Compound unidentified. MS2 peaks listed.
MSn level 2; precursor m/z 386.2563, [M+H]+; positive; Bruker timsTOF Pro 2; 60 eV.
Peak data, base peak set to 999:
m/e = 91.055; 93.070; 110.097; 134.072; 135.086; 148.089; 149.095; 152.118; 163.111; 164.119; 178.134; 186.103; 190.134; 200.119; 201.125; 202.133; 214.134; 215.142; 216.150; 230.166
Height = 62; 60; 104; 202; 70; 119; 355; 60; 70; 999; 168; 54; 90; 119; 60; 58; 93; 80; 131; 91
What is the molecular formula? C21H31N5O2
Give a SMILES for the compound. Cc1noc(C2CCCOC2C2CCN(c3nccc(C(C)(C)C)n3)CC2)n1
